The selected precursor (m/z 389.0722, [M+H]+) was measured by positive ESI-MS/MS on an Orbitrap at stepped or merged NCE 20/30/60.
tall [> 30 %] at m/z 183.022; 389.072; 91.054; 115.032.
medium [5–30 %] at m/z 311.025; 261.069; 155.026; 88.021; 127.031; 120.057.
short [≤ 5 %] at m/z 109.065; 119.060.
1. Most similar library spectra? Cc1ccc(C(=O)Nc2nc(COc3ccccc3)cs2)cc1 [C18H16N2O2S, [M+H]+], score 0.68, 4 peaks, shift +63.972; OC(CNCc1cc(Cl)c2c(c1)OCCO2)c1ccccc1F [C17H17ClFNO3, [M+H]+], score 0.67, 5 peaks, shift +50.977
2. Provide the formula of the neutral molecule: C19H17ClN2O3S
3. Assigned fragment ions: 311.025 C13H12ClN2O3S+; 261.069 C13H13N2O2S+; 183.022 C7H7N2O2S+; 115.032 C4H7N2S+; 91.054 C7H7+
4. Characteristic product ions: 91.054 = benzyl/tropylium
5. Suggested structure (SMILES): O=c1[nH]c(SCCOc2ccc(Cl)cc2)nc(O)c1Cc1ccccc1
